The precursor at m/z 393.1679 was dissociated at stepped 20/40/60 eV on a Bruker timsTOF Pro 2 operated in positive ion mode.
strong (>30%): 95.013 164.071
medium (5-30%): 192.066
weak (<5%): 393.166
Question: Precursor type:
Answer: [M+H]+
Question: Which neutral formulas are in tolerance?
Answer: C18H33O3PS2 (-0.6 ppm), C20H20N6O3 (+2.4 ppm), C10H27ClFN8O3P (-2.6 ppm), C11H30FN6O2PS2 (+3.3 ppm), C25H20N4O (-7.9 ppm); 128 CHNOPSFCl formulas within 10 ppm
Question: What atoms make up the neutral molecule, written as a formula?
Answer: C20H20N6O3
Question: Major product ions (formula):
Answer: 192.066 C10H10NO3+; 164.071 C9H10NO2+; 95.013 C5H3O2+
Question: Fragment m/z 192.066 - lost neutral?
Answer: C10H11N5
Question: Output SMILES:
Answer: O=C(Nc1cccc(-c2nnnn2C2CC2)c1)C1CCCN1C(=O)c1ccco1
